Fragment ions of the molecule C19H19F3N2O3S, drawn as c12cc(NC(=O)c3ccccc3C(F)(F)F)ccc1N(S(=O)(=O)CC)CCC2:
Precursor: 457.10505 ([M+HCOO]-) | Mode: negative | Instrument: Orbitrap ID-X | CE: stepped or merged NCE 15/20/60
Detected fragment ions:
mz = [63.96189,64.96973,93.00109,145.02626,171.05560,317.09017,411.09900]
intensity = [65,4,100,10,4,21,51]
